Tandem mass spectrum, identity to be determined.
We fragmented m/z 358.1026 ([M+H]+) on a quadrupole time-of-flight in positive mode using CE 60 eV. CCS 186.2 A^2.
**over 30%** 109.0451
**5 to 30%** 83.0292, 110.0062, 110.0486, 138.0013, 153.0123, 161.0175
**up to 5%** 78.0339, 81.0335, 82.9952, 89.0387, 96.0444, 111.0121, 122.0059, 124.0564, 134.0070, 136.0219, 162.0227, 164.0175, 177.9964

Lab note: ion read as [M+H]+, so M = 358.1026 - 1.0073 = 357.0953 Da.
102 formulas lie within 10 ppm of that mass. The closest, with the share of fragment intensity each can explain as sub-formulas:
C13H19F3NO5P +0.1 ppm, 99%
C10H18ClF2N7OS +0.9 ppm, 100%
C15H17F2N3O3S -1.5 ppm, 100%
C18H16FN3O2S +1.7 ppm, 100%
C16H21FNO3PS -3.0 ppm, 100%
C18H16FN3O2S and C15H17F2N3O3S tie on the fragments. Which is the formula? C18H16FN3O2S (+1.7 ppm, RDBE 12).
Key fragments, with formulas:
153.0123 C6H5N2OS+, loss of C12H12FNO
138.0013 C6H4NOS+, loss of C12H13FN2O
136.0219 C7H6NS+, loss of C11H11FN2O2
122.0059 C6H4NS+, loss of C12H13FN2O2
110.0062 C5H4NS+, loss of C13H13FN2O2
109.0451 C7H6F+, loss of C11H11N3O2S; fluorobenzyl
96.0444 C5H6NO+, loss of C13H11FN2OS
Suggested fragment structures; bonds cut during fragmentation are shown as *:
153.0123 *NC(=O)c1cccnc1S*
138.0013 *Sc1ncccc1C(*)=O
122.0059 *CSc1ncccc1*
110.0062 *Sc1ncccc1*
This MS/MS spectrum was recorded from Cc1cc(CSc2ncccc2C(=O)NCc2ccc(F)cc2)no1, which has the formula C18H16FN3O2S.
